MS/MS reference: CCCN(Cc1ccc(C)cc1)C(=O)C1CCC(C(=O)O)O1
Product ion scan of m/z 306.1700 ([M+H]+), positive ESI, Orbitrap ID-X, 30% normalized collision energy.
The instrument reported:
72.0807: 6 | 105.0698: 100 | 161.0961: 18 | 260.1647: 5
